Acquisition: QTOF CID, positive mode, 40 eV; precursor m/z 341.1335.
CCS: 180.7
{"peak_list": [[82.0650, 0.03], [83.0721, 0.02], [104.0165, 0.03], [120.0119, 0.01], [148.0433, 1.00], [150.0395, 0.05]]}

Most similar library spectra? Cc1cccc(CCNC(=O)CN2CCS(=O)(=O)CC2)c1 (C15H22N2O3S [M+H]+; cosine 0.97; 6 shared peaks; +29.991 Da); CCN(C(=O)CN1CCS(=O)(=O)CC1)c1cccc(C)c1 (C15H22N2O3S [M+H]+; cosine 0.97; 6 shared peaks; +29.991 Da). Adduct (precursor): [M+H]+. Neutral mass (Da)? 340.1257. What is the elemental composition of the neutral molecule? C16H21FN2O3S. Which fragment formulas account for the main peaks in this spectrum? 148.0433 C5H10NO2S+, 82.0650 C5H8N+. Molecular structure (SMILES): O=C(CN1CCS(=O)(=O)CC1)N1CCCC1c1ccc(F)cc1.
